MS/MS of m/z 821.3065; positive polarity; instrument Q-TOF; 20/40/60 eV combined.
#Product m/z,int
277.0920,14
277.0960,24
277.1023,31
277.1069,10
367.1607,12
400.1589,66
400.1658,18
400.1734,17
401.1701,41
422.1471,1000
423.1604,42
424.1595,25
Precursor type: [2M+Na]+
Give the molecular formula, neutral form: C24H21N3O3
Annotation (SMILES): c1(NC(=O)Cc2c[nH]c3ccccc23)ccc(C(=O)Nc2ccccc2OC)cc1
Any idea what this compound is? 4-[2-(1H-indol-3-yl)acetamido]-N-(2-methoxyphenyl)benzamide
